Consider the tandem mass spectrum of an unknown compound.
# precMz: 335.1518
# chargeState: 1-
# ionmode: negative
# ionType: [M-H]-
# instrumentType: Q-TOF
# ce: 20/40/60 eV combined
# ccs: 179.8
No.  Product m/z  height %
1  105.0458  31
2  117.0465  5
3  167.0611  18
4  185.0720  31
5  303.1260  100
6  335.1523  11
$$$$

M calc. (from [M-H]-): 335.1518 + 1.0073 = 336.1591 Da
For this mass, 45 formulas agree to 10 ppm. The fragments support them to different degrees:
C19H20N4O2 +1.3 ppm, 100%
C16H21FN4O3 -2.1 ppm, 100%
C9H18F2N10O2 +2.5 ppm, 100%
C17H25N2O3P -3.6 ppm, 100%
Tied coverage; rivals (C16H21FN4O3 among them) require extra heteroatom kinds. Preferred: C19H20N4O2, +1.3 ppm, RDBE 12.
Product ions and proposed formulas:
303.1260 C18H15N4O-, loss of methanol (CH4O)
185.0720 C11H9N2O-, loss of C8H10N2O
167.0611 C11H7N2-, loss of C8H12N2O2
117.0465 C7H5N2-, loss of C12H14N2O2
105.0458 C6H5N2-, loss of C13H14N2O2
Pieces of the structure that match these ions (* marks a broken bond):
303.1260 *C1CC(c2ncc[nH]2)N(C(=O)c2ccc3nccc(C)c3c2)C1
185.0720 *N(*)C(=O)c1ccc2nccc(C)c2c1
Annotated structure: 6-[(4R)-2-(1H-imidazol-2-yl)-4-methoxypyrrolidine-1-carbonyl]-4-methylquinoline (C19H20N4O2), COC1CC(c2ncc[nH]2)N(C(=O)c2ccc3nccc(C)c3c2)C1
